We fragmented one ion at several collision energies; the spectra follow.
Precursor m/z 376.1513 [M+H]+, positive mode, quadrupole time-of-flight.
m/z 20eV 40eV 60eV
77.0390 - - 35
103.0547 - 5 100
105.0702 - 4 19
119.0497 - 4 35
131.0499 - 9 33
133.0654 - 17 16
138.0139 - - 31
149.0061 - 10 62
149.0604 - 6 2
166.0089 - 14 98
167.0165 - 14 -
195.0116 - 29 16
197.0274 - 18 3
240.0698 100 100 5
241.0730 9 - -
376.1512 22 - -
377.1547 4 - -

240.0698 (C11H14NO3S+) rules the low-energy spectrum, and 103.0547 (C8H7+) rules the high-energy one.
fragments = 240.0698 C11H14NO3S+; 197.0274 C9H9O3S+; 195.0116 C9H7O3S+; 167.0165 C8H7O2S+; 149.0061 C8H5OS+; 105.0702 C8H9+; 103.0547 C8H7+; 77.0390 C6H5+
formula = C16H23F2N3O3S
smiles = Cc1cc(C(=O)N2CCNCC2C(F)F)cc(S(=O)(=O)N(C)C)c1C
